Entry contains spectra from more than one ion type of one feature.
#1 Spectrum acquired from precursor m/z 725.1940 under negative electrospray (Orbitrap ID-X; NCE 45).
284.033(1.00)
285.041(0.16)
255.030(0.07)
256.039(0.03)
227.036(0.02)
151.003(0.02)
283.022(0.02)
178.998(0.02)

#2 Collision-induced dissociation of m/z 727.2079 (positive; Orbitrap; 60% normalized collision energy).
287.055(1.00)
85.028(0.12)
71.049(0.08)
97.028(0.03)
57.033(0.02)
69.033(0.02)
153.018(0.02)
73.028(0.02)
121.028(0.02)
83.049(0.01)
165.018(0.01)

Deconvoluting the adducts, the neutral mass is 726.2013 from 725.1940 as [M-H]-, 726.2006 from 727.2079 as [M+H]+.
formula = C32H38O19
fragments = from the [M+H]+ precursor, 287.055 C15H11O6+, 85.028 C4H5O2+, 71.049 C4H7O+
np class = Shikimates and Phenylpropanoids > Flavonoids > Flavonols
name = Camelliaside B
smiles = CC1OC(OCC2OC(Oc3c(-c4ccc(O)cc4)oc4cc(O)cc(O)c4c3=O)C(OC3OCC(O)C(O)C3O)C(O)C2O)C(O)C(O)C1O
main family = Fabaceae
